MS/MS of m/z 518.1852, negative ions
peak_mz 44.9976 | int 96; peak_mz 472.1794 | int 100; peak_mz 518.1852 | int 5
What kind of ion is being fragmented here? [M+HCOO]-
Monoisotopic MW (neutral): 473.1863
Formulas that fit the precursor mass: C26H24FN5O3 (+1.4 ppm), C18H31N7O4S2 (-1.9 ppm), C19H34Cl2F5NO2 (-3.5 ppm), C21H33ClFN5S2 (+4.2 ppm); 110 CHNOPSFCl formulas within 5 ppm
From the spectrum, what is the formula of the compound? C26H24FN5O3
Exercise: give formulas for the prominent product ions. 472.1794 C26H23FN5O3-, 44.9976 CHO2-
Detected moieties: amide, benzene ring, piperidine, pyrazole, aryl fluoride
Q: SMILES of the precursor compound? O=C(NCc1ccc2c(c1)OCO2)C1CCCN(c2nccn3nc(-c4ccc(F)cc4)cc23)C1
State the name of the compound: N-[(2H-1,3-BENZODIOXOL-5-YL)METHYL]-1-[2-(4-FLUOROPHENYL)PYRAZOLO[1,5-A]PYRAZIN-4-YL]PIPERIDINE-3-CARBOXAMIDE
Instrument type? Orbitrap ID-X
CE: NCE 15
